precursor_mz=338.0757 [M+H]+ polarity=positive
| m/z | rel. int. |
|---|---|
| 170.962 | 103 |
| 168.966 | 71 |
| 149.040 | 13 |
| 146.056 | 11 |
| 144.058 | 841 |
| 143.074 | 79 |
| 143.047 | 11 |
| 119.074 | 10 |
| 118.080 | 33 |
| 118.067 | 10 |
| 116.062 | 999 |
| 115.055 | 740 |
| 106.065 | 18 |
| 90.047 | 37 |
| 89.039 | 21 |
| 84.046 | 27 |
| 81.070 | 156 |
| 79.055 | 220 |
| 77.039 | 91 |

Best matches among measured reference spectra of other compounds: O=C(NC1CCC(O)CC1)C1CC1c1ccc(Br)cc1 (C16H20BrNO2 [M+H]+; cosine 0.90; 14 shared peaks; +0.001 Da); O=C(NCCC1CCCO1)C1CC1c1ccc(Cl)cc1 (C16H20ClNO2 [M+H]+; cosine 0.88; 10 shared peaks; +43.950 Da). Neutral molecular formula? C16H20BrNO2. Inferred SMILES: O=C(NC1CCC(O)CC1)C1CC1c1cccc(Br)c1. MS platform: Bruker timsTOF Pro 2. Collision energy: 60 eV. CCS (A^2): 181.9.
